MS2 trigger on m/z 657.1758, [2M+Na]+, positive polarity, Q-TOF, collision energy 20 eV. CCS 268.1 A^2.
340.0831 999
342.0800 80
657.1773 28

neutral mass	317.0931
formula	C16H16ClN3O2
